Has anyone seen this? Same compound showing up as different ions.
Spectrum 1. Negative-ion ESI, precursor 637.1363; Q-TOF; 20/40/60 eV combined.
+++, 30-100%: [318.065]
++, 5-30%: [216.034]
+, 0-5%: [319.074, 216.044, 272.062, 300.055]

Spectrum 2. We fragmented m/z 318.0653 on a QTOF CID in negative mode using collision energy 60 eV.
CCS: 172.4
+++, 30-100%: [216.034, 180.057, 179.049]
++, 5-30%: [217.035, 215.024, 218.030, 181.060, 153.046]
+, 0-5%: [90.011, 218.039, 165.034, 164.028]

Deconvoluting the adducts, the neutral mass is 319.0718 from 637.1363 as [2M-H]-; 319.0726 from 318.0653 as [M-H]-.
{"formula": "C15H14ClN3O3", "fragments": "from the [M-H]- precursor, 216.034 C11H7ClN3-, 180.057 C11H6N3-, 153.046 C10H5N2-", "smiles": "Cc1cc(Cl)c2ncc(C#N)c(NCC(C)(O)C(=O)O)c2c1"}
